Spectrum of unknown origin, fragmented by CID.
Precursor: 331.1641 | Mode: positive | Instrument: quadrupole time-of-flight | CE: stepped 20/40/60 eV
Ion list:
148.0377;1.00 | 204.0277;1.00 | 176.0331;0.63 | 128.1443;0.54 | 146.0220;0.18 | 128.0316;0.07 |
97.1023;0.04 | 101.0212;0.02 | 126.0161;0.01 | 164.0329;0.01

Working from [M+H]+: M = 331.1641 - 1.0073 = 330.1568 Da.
Mass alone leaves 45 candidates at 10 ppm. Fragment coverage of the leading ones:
C12H23N6O3P -0.3 ppm, 100%
C13H22F4N2O3 +0.5 ppm, 100%
C13H23ClN6O2 -0.8 ppm, 100%
C16H21F3N2O2 +4.0 ppm, 100%
C14H18N8O2 +4.7 ppm, 100%
Fragment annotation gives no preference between C16H21F3N2O2 and C14H18N8O2; C16H21F3N2O2 is the formula (+4.0 ppm, RDBE 6).
Fragment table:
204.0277 C8H5F3NO2+, loss of C8H17N
176.0331 C7H5F3NO+, loss of C9H17NO
148.0377 C6H5F3N+, loss of C10H17NO2
146.0220 C6H3F3N+, loss of C10H19NO2
128.1443 C8H18N+, loss of C8H4F3NO2
97.1023 C7H13+, loss of C9H9F3N2O2
These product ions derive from CC1CCC(N(C)C(=O)Cn2cc(C(F)(F)F)ccc2=O)CC1, molecular formula C16H21F3N2O2.
